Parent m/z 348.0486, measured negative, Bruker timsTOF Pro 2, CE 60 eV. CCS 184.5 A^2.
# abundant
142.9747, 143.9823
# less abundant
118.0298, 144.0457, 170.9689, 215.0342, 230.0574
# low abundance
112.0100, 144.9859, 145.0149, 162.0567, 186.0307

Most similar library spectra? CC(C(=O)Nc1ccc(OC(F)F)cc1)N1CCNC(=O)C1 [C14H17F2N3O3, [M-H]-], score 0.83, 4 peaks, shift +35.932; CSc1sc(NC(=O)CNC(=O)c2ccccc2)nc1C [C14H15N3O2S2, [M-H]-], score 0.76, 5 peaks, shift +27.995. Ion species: [M-H]-. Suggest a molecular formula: C15H15N3O3S2. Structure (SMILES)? c1ccc(C(=O)Nc2nc(C)c(SC)s2)c2c1NC(=O)C(C)O2.
